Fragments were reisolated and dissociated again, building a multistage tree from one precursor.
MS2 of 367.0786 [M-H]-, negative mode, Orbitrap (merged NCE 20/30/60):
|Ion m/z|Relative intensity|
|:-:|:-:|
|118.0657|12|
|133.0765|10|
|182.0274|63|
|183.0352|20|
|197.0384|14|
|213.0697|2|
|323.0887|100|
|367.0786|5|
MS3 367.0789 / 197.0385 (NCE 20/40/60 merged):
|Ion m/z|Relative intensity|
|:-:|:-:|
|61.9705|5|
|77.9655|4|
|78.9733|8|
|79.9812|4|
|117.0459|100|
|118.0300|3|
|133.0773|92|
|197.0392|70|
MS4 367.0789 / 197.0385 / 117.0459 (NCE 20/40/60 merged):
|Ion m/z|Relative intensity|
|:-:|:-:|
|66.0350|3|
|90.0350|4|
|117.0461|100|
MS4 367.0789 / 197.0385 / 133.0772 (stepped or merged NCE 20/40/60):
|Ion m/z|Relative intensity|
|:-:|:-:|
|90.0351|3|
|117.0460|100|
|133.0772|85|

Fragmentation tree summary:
C16H19N2O4S2-, minus C8H10O2S gives C8H9N2O2S-
- Molecular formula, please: C16H20N2O4S2
- Canonical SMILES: Cc1sc(C(=O)O)cc1CN(C)C(C)c1ccc(S(N)(=O)=O)cc1
